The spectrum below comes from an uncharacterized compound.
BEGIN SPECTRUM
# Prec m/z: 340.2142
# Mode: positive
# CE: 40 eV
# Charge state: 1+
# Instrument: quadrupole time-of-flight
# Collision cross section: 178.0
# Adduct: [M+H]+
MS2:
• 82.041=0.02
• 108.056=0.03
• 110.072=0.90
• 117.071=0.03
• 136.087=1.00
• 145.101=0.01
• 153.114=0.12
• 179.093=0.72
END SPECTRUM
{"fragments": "179.093 C8H11N4O+, 153.114 C7H13N4+, 136.087 C7H10N3+, 110.072 C5H8N3+, 108.056 C5H6N3+", "formula": "C19H25N5O", "groups": "urea, benzene ring", "smiles": "Cc1ccccc1C1(CNC(=O)NC(C)c2nnc3n2CCC3)CC1"}
